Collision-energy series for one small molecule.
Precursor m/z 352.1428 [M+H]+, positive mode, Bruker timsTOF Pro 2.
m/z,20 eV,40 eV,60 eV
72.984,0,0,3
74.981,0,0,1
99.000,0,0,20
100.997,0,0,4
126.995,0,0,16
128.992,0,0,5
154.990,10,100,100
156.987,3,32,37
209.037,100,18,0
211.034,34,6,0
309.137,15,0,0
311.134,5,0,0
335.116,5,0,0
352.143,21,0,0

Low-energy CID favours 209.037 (C11H10ClO2+), whereas high-energy CID favours 154.990 (C7H4ClO2+).
1. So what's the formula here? C17H22ClN3O3
2. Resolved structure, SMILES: NC(=O)N1CCCN(C(=O)c2ccc(OC3CCC3)cc2Cl)CC1
3. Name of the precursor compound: 4-(2-chloro-4-cyclobutoxybenzoyl)-1,4-diazepane-1-carboxamide
